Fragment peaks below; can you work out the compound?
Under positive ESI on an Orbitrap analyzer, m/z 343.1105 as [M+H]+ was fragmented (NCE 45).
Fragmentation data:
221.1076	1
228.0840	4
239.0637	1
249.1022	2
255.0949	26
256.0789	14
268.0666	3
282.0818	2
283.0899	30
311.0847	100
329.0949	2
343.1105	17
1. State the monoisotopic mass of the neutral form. 342.1038
2. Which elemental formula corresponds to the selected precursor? C18H19N2O3S+
3. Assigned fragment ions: 311.0847 C17H15N2O2S+, 283.0899 C16H15N2OS+, 256.0789 C15H14NOS+, 255.0949 C15H15N2S+
4. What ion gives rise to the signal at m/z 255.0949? C15H15N2S+
5. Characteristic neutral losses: CH4O (methanol) to 311.0847
6. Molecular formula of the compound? C18H18N2O3S
7. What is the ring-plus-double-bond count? 11
8. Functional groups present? ester, methoxy, aniline nitrogen, pyridine, furan, thiophene
9. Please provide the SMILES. COC(=O)c1sc2nc3c(c(-c4ccc(C)o4)c2c1N)CCCC3
